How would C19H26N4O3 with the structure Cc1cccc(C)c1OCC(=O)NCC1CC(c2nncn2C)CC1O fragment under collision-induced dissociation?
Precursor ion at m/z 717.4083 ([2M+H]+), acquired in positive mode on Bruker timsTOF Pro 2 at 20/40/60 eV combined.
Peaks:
MZ	relative abundance
110.0716	30
162.1043	41
179.1298	34
341.1973	210
359.2083	1000
CCS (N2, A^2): 268.2
